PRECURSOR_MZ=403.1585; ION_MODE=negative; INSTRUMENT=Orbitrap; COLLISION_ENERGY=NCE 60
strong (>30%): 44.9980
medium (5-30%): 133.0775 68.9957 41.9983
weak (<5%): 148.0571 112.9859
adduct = [M+HCOO]-
neutral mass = 358.1605
candidate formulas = C19H20F2N4O (-0.6 ppm), C12H17F3N10 (+3.7 ppm), C12H27ClN4O6 (-4.5 ppm); 34 CHNOPSFCl formulas within 5 ppm
formula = C19H20F2N4O
smiles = O=C(NCCc1cnc(C2CC2)nc1)N1CCc2c(F)ccc(F)c2C1
